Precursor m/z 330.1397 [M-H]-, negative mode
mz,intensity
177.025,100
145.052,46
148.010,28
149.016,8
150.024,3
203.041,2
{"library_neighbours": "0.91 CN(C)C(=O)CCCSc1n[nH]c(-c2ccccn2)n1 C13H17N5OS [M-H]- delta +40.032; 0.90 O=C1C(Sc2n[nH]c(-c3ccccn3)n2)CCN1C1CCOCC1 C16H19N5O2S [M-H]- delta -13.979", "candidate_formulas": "C16H21N5OS (+0.9 ppm), C14H23FN3O3P (+2.6 ppm), C8H20ClF2N9O (+6.8 ppm), C8H17F4N9O (-6.8 ppm), C10H26ClN5O3S (+7.5 ppm); 41 CHNOPSFCl formulas within 10 ppm", "formula": "C16H21N5OS", "fragments": "177.025 C7H5N4S-, 145.052 C7H5N4-", "smiles": "CC1CCN(C(=O)C(C)Sc2n[nH]c(-c3ccccn3)n2)CC1", "instrument": "Bruker timsTOF Pro 2", "collision_energy": "60 eV", "ccs": "183.6"}
